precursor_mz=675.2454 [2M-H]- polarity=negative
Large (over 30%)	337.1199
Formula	C19H18N2O4
Fragments	337.1199 C19H17N2O4-
Instrument	Bruker timsTOF Pro 2
Collision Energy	20 eV
Ccs	248.4
